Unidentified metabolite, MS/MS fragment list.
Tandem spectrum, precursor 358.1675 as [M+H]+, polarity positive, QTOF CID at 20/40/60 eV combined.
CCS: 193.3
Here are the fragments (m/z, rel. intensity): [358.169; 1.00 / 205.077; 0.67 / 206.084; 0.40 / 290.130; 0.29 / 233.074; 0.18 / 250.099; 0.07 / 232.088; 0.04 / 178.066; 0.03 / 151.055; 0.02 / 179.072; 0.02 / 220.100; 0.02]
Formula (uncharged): C21H19N5O. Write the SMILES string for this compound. CC(Cn1cccn1)NC(=O)c1cc(-c2ccncc2)nc2ccccc12. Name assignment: N-[1-(1H-pyrazol-1-yl)propan-2-yl]-2-(pyridin-4-yl)quinoline-4-carboxamide.
